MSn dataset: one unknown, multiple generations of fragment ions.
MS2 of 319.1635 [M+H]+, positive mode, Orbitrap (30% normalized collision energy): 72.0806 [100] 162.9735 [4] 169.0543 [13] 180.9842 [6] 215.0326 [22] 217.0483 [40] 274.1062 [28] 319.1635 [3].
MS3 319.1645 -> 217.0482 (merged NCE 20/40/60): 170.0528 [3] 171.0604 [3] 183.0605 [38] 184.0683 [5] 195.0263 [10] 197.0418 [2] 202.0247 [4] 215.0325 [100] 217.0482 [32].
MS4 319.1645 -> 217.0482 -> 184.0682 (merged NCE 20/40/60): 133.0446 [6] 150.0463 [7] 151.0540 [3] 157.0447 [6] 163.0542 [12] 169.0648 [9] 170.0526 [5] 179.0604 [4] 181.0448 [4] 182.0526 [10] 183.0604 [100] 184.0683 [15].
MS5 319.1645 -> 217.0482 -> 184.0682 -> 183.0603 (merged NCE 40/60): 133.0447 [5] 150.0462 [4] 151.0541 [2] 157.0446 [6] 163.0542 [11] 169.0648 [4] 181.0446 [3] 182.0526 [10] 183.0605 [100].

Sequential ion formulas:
C18H24FN2S+ -(C5H14N2)-> C13H10FS+ -(HS)-> C13H9F+ -(H)-> C13H8F+
1. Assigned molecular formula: C18H23FN2S
2. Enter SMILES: CN(C)CCN(C)Cc1ccccc1Sc1ccccc1F
